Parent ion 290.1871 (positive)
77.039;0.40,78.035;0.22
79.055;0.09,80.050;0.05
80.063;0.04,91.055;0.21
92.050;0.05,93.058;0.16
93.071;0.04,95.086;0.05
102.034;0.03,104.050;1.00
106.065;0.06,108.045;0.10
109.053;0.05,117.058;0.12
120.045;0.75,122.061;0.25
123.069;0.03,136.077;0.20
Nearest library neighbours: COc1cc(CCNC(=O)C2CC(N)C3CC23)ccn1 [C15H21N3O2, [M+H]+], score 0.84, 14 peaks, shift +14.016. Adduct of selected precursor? [M+H]+. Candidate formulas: C9H23N9S (+0.4 ppm), C16H23N3O2 (+2.8 ppm), C15H28ClNO2 (-3.6 ppm); 10 CHNOPSFCl formulas within 10 ppm. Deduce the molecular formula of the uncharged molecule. C16H23N3O2. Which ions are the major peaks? 120.045 C7H6NO+, 104.050 C7H6N+, 77.039 C6H5+. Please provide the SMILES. COc1ncccc1CCNC(=O)N1CC(CC2CC2)C1. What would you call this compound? 3-(cyclopropylmethyl)-N-[2-(2-methoxypyridin-3-yl)ethyl]azetidine-1-carboxamide. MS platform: Bruker timsTOF Pro 2. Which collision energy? 60 eV. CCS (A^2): 172.4.
